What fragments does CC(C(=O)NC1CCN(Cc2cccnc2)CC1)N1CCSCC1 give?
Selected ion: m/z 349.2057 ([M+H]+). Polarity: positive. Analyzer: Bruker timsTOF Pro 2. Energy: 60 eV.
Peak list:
[74.0060,27]  [87.0261,3]  [92.0500,11]  [94.0656,6]  [102.0377,90]  [130.0691,100]
